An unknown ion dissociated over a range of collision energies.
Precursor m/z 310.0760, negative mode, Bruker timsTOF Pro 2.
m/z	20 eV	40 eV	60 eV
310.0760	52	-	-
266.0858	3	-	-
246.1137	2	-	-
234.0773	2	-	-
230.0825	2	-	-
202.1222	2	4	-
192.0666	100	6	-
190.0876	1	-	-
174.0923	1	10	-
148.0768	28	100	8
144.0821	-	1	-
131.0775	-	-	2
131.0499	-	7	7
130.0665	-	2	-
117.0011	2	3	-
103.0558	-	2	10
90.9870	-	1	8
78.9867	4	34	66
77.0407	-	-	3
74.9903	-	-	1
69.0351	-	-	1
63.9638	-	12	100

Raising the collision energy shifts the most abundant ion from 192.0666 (C10H10NO3-) to 63.9638 (O2S-).
{"adduct": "[M-H]-", "formula": "C14H17NO5S", "smiles": "O=C(CCc1ccc(C(=O)O)cc1)NC1CCS(=O)(=O)C1", "name": "4-{2-[(1,1-dioxo-1lambda6-thiolan-3-yl)carbamoyl]ethyl}benzoic acid"}
